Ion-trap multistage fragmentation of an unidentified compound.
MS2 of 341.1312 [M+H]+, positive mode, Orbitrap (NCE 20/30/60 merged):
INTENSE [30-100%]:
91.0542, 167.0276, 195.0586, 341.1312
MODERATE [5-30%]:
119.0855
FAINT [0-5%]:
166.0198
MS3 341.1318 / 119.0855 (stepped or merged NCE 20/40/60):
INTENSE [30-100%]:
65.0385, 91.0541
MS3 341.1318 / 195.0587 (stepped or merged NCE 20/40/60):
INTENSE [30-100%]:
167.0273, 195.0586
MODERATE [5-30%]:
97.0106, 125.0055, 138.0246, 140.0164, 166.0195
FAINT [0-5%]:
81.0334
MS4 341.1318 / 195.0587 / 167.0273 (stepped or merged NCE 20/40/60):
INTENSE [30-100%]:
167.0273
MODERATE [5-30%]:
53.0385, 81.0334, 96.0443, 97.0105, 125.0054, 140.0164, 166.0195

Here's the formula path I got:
C19H21N2O2S+, minus C10H10N2O2S gives C9H11+
C19H21N2O2S+, minus C10H10O gives C9H11N2OS+, minus C2H4 gives C7H7N2OS+
FORMULA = C19H20N2O2S
SMILES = CCOc1ccc2nc(NC(=O)C(CC)c3ccccc3)sc2c1
